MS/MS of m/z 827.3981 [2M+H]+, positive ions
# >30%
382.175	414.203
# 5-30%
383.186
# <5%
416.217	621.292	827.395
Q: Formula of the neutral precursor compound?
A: C22H27N3O5
Q: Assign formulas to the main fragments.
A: 414.203 C22H28N3O5+, 382.175 C21H24N3O4+
Q: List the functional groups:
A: ester; amide; lactam; methoxy; benzene ring
Q: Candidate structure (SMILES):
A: CCCc1c(C(=O)Nc2ccc(OC)c(N3CCCC3=O)c2)[nH]c(C)c1C(=O)OC
Q: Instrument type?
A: Bruker timsTOF Pro 2
Q: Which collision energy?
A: 20 eV
Q: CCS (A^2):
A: 281.7
